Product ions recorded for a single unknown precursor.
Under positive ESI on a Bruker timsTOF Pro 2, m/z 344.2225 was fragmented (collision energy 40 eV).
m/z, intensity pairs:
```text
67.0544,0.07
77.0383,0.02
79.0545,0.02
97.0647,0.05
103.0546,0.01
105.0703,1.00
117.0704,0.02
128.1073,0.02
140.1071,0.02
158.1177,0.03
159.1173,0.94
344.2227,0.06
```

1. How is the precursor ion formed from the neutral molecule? [M+H]+
2. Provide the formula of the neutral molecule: C21H29NO3
3. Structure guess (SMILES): Cc1ccccc1C1(C(=O)N2CCOC3(CCOCC3)C2)CCCC1
